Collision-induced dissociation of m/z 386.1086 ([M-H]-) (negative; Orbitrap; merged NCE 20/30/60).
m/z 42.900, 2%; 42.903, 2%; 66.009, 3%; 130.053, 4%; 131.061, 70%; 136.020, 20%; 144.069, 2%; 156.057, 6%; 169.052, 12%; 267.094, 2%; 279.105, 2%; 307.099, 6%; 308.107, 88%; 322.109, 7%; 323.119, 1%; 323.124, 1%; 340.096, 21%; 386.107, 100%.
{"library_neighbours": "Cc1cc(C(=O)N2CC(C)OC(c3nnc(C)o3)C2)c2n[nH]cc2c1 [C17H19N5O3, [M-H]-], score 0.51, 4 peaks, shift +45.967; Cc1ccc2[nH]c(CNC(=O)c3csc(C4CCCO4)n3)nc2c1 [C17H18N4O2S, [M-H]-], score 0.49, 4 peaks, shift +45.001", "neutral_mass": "387.1165", "candidate_formulas": "C11H22ClN5O8 (+0.5 ppm), C9H22Cl2F3N7O2 (-1.4 ppm), C18H18FN5O2S (-1.7 ppm), C20H19ClFN3O2 (+2.3 ppm), C17H25NO5S2 (-4.0 ppm); 64 CHNOPSFCl formulas within 5 ppm", "formula": "C18H18FN5O2S", "fragments": "308.107 C17H13FN4O-; 307.099 C17H12FN4O-; 169.052 C9H5N4-; 156.057 C9H6N3-", "groups": "methoxy, aniline nitrogen, benzene ring, aryl fluoride", "smiles": "COc1cc(F)ccc1-c1ncnc(Nc2cccc(CS(C)(=N)=O)c2)n1", "name": "Atuveciclib"}
